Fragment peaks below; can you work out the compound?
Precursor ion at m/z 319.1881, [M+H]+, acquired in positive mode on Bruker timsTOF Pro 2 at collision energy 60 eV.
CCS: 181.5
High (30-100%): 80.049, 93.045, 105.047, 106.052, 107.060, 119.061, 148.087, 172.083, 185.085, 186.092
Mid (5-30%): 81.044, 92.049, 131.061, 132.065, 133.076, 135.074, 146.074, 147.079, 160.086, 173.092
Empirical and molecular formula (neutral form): C15H22N6O2
SMILES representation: CCOCc1nc(C)cc(N2CC(OC)C(c3c[nH]nn3)C2)n1
Library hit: rac-2-(ethoxymethyl)-4-[(3R,4R)-3-methoxy-4-(1H-1,2,3-triazol-4-yl)pyrrolidin-1-yl]-6-methylpyrimidine
